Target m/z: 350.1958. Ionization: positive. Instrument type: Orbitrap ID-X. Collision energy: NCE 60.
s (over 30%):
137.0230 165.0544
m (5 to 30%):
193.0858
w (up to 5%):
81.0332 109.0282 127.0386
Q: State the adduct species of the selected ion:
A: [M+H]+
Q: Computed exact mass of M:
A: 349.1889
Q: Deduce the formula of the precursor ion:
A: C19H28NO5+
Q: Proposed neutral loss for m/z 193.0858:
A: C8H15NO2
Q: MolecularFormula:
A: C19H27NO5
Q: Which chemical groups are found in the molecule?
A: ester; amide; benzene ring; piperidine
Q: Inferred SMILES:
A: CCOC(=O)C1CCCN(C(=O)c2ccc(OCC)c(OCC)c2)C1
